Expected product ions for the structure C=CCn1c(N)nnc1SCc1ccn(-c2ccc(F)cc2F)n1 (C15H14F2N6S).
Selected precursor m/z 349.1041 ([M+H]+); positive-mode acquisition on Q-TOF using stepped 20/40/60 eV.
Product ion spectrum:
113.020, 4 C6H3F2+
140.031, 11
146.041, 5 C9H5FN+
153.039, 19
164.034, 4
166.047, 13
193.058, 100 C10H7F2N2+
349.105, 24 C15H15F2N6S+
